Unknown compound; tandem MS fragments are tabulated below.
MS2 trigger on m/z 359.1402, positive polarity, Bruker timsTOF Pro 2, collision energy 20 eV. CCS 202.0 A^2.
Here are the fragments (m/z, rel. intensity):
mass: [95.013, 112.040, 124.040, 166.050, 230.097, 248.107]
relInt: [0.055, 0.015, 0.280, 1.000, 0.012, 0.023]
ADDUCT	[M+H]+
NEUTRAL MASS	358.1317
PRECURSOR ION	C22H19N2O3+
FRAGMENTS	166.050 C8H8NO3+, 124.040 C6H6NO2+, 95.013 C5H3O2+
FORMULA	C22H18N2O3
RDBE	15
GROUPS	amide; benzene ring; furan; alkyne
NAME	3-[(furan-2-yl)formamido]-N-[3-(2-phenylethynyl)phenyl]propanamide
SMILES	O=C(CCNC(=O)c1ccco1)Nc1cccc(C#Cc2ccccc2)c1
